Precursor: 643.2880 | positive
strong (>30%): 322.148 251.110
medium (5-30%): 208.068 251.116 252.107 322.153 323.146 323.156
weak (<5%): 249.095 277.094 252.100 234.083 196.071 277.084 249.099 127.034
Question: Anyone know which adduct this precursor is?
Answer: [2M+H]+
Question: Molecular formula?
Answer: C15H17F2N5O
Question: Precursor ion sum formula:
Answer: C30H35F4N10O2+
Question: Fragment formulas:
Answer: 322.148 C15H18F2N5O+, 249.095 C12H11F2N4+, 208.068 C10H8F2N3+
Question: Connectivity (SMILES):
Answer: c1(F)cccc(F)c1Cc1nnc2n1CCN(C(=O)NCC)C2
Question: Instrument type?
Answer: Bruker timsTOF Pro 2
Question: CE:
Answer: 60 eV
Question: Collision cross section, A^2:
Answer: 245.2
